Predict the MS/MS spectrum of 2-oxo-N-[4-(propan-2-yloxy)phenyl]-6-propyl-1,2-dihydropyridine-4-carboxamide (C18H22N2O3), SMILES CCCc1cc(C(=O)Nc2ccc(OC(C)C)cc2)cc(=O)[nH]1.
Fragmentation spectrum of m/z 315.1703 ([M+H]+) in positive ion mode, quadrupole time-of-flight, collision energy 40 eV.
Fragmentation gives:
91.0550:79 93.0707:103 108.0451:86 109.0527:78 119.0500:59 136.0764:134 137.0842:619 154.0868:62 164.0712:288 176.0715:70 228.1024:65 244.0849:111 245.1299:106 255.1135:187 271.1083:75 273.1242:999
